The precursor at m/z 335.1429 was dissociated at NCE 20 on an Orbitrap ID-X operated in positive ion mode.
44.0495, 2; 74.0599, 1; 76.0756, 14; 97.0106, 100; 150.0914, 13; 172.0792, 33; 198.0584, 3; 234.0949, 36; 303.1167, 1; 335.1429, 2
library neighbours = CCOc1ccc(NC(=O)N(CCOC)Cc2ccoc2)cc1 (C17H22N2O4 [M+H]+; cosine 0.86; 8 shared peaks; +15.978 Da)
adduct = [M+H]+
neutral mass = 334.1351
candidate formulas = C8H24FN6O3PS (+1.2 ppm), C11H21F3N2O6 (+1.4 ppm), C17H22N2O3S (+1.5 ppm), C11H23N6O2PS (+4.6 ppm); 32 CHNOPSFCl formulas within 5 ppm
formula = C17H22N2O3S
smiles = CCOc1ccccc1NC(=O)N(CCOC)Cc1ccsc1
